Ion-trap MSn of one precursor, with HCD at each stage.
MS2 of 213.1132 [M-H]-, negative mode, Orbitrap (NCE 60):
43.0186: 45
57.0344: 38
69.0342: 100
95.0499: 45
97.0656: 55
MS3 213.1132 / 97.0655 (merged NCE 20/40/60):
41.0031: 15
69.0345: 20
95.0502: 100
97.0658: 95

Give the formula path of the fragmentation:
C11H17O4-, minus C5H8O3 gives C6H9O-
Question: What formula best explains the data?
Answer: C11H18O4
Question: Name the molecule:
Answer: (E)-2-Undecenedioic acid
Question: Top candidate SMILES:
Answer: O=C(O)C=CCCCCCCCC(=O)O
